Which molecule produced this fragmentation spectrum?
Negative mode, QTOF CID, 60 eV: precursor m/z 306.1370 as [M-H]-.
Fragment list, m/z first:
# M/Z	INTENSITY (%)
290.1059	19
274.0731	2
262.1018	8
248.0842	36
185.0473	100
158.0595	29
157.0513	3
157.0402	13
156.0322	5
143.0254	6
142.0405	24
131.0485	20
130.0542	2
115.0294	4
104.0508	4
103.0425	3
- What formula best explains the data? C17H17N5O
- Groups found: amide; aniline nitrogen; benzene ring
- SMILES: CN(C)c1ccc(C(=O)Nc2cccc(-c3nnc[nH]3)c2)cc1
